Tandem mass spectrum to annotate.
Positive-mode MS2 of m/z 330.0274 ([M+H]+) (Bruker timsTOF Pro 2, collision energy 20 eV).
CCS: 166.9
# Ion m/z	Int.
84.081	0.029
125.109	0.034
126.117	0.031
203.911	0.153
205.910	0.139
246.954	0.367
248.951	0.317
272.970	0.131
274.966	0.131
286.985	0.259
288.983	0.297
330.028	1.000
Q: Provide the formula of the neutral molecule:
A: C12H16BrN3OS
Q: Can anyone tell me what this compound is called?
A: 1-(5-bromo-2-methyl-1,3-thiazole-4-carbonyl)-4-cyclopropylpiperazine
Q: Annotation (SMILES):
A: Cc1nc(C(=O)N2CCN(C3CC3)CC2)c(Br)s1
